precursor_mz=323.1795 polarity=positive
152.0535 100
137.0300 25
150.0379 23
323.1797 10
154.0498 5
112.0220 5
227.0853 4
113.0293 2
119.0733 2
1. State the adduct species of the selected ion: [M+H]+
2. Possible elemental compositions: C17H26N2O2S (+2.2 ppm), C15H28FO4P (+4.0 ppm), C14H24F2N2O4 (+5.6 ppm), C14H30N2O2S2 (-8.2 ppm), C12H24F2N6S (-9.0 ppm); 29 CHNOPSFCl formulas within 10 ppm
3. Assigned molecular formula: C17H26N2O2S
4. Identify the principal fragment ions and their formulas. 227.0853 C10H15N2O2S+; 152.0535 C8H10NS+; 150.0379 C8H8NS+; 137.0300 C7H7NS+; 112.0220 C5H6NS+
5. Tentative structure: Cc1csc(C(NC(=O)COC2CCCC(C)C2)C2CC2)n1
6. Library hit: N-[cyclopropyl(4-methyl-1,3-thiazol-2-yl)methyl]-2-[(3-methylcyclohexyl)oxy]acetamide
7. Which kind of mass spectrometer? Bruker timsTOF Pro 2
8. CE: 20/40/60 eV combined
9. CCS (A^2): 183.3
